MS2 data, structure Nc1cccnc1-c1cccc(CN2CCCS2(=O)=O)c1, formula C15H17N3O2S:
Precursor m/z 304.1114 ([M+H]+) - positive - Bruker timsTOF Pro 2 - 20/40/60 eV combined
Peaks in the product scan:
{"peaks": [[156.074,2],[168.069,21,"C11H8N2+"],[181.076,6,"C12H9N2+"],[182.084,12,"C12H10N2+"],[183.092,100,"C12H11N2+"],[212.119,10,"C13H14N3+"],[304.113,84,"C15H18N3O2S+"]]}
